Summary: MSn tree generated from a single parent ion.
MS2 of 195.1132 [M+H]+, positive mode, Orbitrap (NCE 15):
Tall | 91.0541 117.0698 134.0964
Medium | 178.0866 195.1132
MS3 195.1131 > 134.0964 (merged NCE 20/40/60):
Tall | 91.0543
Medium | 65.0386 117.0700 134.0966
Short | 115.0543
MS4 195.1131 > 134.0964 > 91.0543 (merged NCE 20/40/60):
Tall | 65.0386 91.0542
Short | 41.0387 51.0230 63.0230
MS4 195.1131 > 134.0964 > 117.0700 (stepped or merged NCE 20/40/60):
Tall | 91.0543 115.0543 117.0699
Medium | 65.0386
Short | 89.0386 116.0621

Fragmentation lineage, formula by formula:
C10H15N2O2+ -(CH3NO2)-> C9H12N+ -(C2H5N)-> C7H7+
C10H15N2O2+ -(CH3NO2)-> C9H12N+ -(H3N)-> C9H9+
Molecular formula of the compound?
C10H14N2O2
Annotation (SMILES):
NC(=O)OCC(N)Cc1ccccc1
Give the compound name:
Solriamfetol
